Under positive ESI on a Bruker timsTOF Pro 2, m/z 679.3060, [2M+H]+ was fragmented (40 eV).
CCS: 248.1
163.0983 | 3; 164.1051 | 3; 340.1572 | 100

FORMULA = C18H18FN5O
FRAGMENTS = 340.1572 C18H19FN5O+, 163.0983 C8H11N4+
SMILES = Fc1ccc(-c2nc(CN3CCn4c(nnc4C4CC4)C3)co2)cc1
